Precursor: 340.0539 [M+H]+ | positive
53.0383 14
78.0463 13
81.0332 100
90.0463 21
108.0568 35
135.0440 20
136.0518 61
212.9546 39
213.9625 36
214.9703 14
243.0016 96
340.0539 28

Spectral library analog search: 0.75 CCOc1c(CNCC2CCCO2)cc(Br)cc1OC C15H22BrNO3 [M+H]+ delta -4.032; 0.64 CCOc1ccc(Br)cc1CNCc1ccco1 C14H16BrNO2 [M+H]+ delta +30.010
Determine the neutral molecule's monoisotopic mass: 339.0470
From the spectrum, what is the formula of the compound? C15H18BrNO3
Neutral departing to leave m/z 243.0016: C5H7NO
Translate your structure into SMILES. CCOc1c(CNCc2ccco2)cc(Br)cc1OC
MS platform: Orbitrap ID-X, MSn scans merged into one pseudo-MS2
Collision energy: stepped or merged NCE 15/20/40/60
